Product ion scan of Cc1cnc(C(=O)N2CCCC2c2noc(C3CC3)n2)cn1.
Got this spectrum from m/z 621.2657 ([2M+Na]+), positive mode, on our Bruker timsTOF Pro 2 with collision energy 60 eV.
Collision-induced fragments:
  m/z 93.0464 intensiteit 21
  m/z 94.0418 intensiteit 4
  m/z 111.0555 intensiteit 3
  m/z 121.0409 intensiteit 44
  m/z 190.0945 intensiteit 21
  m/z 322.1276 intensiteit 100
